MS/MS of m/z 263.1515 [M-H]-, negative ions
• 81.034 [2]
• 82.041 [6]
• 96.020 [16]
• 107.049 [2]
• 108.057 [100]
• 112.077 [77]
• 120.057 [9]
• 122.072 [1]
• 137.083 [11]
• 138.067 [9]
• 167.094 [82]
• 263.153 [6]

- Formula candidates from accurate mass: C13H20N4O2 (+0.6 ppm), C8H21ClN8 (+3.8 ppm), C12H24O6 (+5.6 ppm), C12H25ClN2O2 (-6.4 ppm), C11H19F3N4 (+9.8 ppm); 8 CHNOPSFCl formulas within 10 ppm
- Formula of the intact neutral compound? C13H20N4O2
- Suggested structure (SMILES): O=C(NCC1CCOC1c1ncn[nH]1)C1CCCC1
- MS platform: Bruker timsTOF Pro 2
- Which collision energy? 40 eV
- Collision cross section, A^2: 163.8
